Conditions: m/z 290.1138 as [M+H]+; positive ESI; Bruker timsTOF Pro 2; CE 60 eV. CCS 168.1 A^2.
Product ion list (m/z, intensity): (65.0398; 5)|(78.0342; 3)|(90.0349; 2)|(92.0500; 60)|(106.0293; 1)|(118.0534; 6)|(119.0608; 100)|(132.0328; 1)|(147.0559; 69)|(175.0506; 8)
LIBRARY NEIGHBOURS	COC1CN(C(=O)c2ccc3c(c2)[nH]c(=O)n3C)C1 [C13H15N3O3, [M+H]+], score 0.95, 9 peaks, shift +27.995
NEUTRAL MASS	289.1063
CANDIDATE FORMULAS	C14H15N3O4 (+0.9 ppm), C7H12F5N7 (-3.2 ppm), C10H22F2NO2PS (-4.0 ppm); 32 CHNOPSFCl formulas within 10 ppm
FORMULA	C14H15N3O4
FRAGMENTS	175.0506 C9H7N2O2+, 147.0559 C8H7N2O+, 119.0608 C7H7N2+
SMILES	Cn1c(=O)[nH]c2ccc(C(=O)N3CCCC3C(=O)O)cc21
